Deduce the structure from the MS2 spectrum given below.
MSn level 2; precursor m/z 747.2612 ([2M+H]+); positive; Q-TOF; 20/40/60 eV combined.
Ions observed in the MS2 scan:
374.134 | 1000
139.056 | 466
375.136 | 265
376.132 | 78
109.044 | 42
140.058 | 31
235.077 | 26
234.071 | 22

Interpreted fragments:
109.044 C7H6F+
Which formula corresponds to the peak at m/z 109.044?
C7H6F+
What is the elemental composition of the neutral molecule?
C19H20FN3O2S
What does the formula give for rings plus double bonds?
11
Identity:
4-ethyl-3-{[(5-fluoro-2-methoxyphenyl)methyl]sulfanyl}-5-(2-methoxyphenyl)-4H-1,2,4-triazole
Write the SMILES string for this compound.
CCn1c(SCc2cc(F)ccc2OC)nnc1-c1ccccc1OC
